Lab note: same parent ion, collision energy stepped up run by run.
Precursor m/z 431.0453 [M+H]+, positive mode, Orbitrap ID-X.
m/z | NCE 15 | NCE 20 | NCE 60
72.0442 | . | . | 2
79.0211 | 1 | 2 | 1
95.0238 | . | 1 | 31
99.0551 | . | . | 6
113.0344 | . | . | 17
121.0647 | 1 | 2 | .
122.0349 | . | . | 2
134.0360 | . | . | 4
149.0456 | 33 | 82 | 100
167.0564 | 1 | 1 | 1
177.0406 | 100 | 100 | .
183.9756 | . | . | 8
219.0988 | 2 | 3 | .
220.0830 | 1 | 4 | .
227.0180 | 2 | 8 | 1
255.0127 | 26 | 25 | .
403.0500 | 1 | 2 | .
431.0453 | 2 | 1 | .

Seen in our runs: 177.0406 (C7H5N4O2+) tops the low-energy scan, 149.0456 (C6H5N4O+) tops the high-energy scan.
FRAGMENTS	255.0127 C10H12BrN2O+, 177.0406 C7H5N4O2+, 149.0456 C6H5N4O+, 113.0344 C4H5N2O2+, 95.0238 C4H3N2O+
FORMULA	C17H15BrN6O3
SMILES	O=C1NCCN(C(=O)Cn2ncn3nccc3c2=O)C1c1ccccc1Br
